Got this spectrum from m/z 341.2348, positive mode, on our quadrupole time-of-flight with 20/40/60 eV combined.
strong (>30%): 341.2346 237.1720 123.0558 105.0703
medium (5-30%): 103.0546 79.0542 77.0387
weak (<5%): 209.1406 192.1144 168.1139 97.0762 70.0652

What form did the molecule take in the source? [M+H]+. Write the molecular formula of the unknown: C20H28N4O. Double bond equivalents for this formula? 9. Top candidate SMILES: CCN(C(=O)c1cc(C)nn1C)C1CCN(C(C)c2ccccc2)C1.
